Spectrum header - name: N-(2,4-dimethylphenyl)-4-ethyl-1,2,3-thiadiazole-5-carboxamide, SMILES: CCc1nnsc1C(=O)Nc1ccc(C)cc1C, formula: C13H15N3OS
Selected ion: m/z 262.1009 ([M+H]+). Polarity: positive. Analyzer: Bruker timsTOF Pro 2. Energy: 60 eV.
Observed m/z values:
70.995 42
77.038 51 C6H5+
79.054 22
93.069 12 C7H9+
100.009 100 C3H4N2S+
103.054 16 C8H7+
115.032 70 C4H7N2S+
120.080 43 C8H10N+
